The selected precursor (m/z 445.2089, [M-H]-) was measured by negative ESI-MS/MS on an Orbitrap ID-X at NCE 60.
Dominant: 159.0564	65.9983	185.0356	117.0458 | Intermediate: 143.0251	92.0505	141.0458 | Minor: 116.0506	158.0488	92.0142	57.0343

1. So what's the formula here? C22H30N4O6
2. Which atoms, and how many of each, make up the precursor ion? C22H29N4O6-
3. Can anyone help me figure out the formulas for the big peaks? 185.0356 C10H5N2O2-; 159.0564 C9H7N2O-; 158.0488 C9H6N2O-; 141.0458 C9H5N2-; 117.0458 C7H5N2-; 116.0506 C8H6N-; 92.0505 C6H6N-; 65.9983 C3NO-
4. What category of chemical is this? Phenylcarbamic acid esters
5. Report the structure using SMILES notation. CC(C)(C)OC(=O)Nc1ccc(-c2cc(C(=O)NCCCCCCC(=O)NO)no2)cc1
